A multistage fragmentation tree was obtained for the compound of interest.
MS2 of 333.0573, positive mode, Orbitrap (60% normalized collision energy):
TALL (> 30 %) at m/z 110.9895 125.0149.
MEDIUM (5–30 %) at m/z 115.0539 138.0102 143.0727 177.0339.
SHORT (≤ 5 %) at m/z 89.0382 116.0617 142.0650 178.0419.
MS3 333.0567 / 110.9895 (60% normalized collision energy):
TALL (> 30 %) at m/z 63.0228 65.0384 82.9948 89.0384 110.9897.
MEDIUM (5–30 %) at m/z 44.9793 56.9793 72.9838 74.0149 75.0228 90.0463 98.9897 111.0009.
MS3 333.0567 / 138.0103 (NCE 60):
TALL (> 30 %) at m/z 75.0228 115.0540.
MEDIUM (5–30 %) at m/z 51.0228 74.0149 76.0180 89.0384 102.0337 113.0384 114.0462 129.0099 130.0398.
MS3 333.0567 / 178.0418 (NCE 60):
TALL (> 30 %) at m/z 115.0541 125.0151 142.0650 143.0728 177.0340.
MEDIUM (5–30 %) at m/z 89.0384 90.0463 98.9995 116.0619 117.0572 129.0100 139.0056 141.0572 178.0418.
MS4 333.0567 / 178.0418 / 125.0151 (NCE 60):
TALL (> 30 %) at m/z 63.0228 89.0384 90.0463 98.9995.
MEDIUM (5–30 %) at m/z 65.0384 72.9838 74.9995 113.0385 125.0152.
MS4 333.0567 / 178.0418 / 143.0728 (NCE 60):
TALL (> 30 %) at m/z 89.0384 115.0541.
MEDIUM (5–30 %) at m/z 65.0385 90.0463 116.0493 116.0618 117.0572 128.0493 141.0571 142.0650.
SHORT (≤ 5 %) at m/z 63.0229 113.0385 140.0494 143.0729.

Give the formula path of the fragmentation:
C15H14ClN4OS+, minus C10H11ClN4 gives C5H3OS+
Which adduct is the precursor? [M+H]+. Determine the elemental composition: C15H13ClN4OS. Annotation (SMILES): O=C(NCc1cn(Cc2ccccc2Cl)nn1)c1cccs1.
